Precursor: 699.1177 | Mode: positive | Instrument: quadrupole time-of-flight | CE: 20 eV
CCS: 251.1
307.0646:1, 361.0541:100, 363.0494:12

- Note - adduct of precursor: [2M+Na]+
- Which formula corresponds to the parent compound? C16H13ClF2N2O2
- Best-matching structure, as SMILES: COc1ccc(Cl)c2c1N(C(=O)c1ncc(F)cc1F)CCC2
